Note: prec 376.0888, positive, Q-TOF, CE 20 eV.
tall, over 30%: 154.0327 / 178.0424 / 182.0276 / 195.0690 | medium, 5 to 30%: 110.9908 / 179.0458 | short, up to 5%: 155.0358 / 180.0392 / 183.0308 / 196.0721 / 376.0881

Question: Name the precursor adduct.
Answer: [M+H]+
Question: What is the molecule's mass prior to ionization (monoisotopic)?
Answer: 375.0808
Question: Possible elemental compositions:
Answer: C11H17F4N5OS2 (+1.2 ppm), C18H18ClN3O2S (+1.9 ppm), C11H12F3N9OS (-6.0 ppm), C17H7F2N9 (+6.1 ppm); 135 CHNOPSFCl formulas within 10 ppm
Question: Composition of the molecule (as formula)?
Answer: C18H18ClN3O2S
Question: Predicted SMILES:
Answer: C(=O)(NCCc1c[nH]c2ccc(Cl)cc12)C(C)NC(=O)c1cccs1
